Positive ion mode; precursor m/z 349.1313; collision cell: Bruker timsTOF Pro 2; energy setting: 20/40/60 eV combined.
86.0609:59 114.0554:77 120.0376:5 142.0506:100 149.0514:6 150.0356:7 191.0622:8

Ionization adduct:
[M+H]+
Give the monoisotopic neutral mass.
348.1234
Neutral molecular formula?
C16H17FN4O4
Output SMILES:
c1cccc(F)c1C(NC(=O)CN1CCOCC1=O)c1noc(C)n1
